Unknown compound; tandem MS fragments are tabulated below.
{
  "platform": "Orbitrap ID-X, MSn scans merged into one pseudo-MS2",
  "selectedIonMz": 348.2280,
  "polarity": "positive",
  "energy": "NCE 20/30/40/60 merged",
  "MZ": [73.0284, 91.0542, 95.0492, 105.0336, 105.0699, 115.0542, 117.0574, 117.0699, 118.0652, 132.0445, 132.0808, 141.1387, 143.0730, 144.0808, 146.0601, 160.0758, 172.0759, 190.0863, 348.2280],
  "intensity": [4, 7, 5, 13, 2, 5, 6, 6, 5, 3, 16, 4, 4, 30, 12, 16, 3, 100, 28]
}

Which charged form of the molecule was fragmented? [M+H]+. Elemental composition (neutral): C19H29N3O3. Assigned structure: CC(C)(O)CN1CCN(C(=O)c2ccccc2N2CCOCC2)CC1.
